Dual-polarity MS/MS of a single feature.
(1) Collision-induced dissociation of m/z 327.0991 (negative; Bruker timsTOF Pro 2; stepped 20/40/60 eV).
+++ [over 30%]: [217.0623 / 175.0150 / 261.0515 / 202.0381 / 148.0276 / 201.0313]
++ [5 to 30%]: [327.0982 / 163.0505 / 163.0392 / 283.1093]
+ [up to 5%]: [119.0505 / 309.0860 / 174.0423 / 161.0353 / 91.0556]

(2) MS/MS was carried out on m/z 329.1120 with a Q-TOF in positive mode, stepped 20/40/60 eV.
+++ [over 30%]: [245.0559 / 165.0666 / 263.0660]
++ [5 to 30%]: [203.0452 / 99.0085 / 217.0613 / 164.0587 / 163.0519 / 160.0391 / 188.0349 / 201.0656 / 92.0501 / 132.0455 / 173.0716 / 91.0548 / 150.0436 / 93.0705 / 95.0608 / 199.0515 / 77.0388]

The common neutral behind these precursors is 328.1064 from 327.0991 as [M-H]-; 328.1047 from 329.1120 as [M+H]+.
formula: C17H16N2O5
fragments: from the [M+H]+ precursor, 263.0660 C12H11N2O5+, 245.0559 C12H9N2O4+, 203.0452 C10H7N2O3+, 165.0666 C8H9N2O2+, 99.0085 C4H3O3+
smiles: o1c(=O)n(C)c2ccc(NC(=O)C3C4C=CC(C4)C3C(=O)O)cc12
name: 3-[(3-methyl-2-oxo-2,3-dihydro-1,3-benzoxazol-6-yl)carbamoyl]bicyclo[2.2.1]hept-5-ene-2-carboxylic acid
